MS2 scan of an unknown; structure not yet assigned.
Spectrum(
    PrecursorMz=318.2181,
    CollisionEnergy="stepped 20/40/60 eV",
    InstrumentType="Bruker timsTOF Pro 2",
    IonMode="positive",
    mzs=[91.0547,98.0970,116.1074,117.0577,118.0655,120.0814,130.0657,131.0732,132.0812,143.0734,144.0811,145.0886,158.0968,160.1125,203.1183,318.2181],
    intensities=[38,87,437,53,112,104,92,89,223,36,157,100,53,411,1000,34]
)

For [M+H]+ the neutral molecule weighs 318.2181 - 1.0073 = 317.2108.
With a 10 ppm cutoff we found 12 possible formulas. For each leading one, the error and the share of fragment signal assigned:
C18H27N3O2 +1.6 ppm, 100%
C15H28FN3O3 -2.0 ppm, 18%
C8H25F2N9O2 +2.8 ppm, 55%
C13H28ClN7 +4.3 ppm, 36%
C11H24FN9O +6.4 ppm, 65%
On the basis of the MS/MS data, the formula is C18H27N3O2 (+1.6 ppm; 7 rings and double bonds).
Fragment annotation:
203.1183 C12H15N2O+, loss of C6H13NO
160.1125 C11H14N+, loss of C7H14N2O2
145.0886 C10H11N+, loss of C8H17N2O2
144.0811 C10H10N+, loss of C8H18N2O2
132.0812 C9H10N+, loss of C9H18N2O2
130.0657 C9H8N+, loss of C9H20N2O2
120.0814 C8H10N+, loss of C10H18N2O2
118.0655 C8H8N+, loss of C10H20N2O2
116.1074 C6H14NO+, loss of C12H14N2O
Fragment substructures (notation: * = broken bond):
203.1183 *C(=O)NCC1CCN(C)c2ccccc21
160.1125 *CC1CCN(C)c2ccccc21
145.0886 *C1CCN(C)c2ccccc21
144.0811 *C1CCN(C)c2ccccc21
Formula C18H27N3O2 - structure CN(CC1(CO)CC1)C(=O)NCC1CCN(C)c2ccccc21.
